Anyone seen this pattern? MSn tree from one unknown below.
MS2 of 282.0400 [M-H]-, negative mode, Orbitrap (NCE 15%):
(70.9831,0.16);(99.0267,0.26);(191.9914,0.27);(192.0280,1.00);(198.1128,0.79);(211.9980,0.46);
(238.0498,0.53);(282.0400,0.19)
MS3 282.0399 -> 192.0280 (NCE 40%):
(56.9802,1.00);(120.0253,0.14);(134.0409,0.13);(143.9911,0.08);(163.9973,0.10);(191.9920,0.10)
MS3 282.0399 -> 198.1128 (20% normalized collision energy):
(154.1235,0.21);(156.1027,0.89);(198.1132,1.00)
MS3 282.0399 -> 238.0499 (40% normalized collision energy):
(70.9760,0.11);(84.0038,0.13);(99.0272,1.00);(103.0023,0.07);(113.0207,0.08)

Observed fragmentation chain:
C13H10F2NO2S- -(CO2)-> C12H10F2NS-
FORMULA	C13H11F2NO2S
SMILES	CC(C)(C(=O)O)c1csc(-c2cc(F)ccc2F)n1
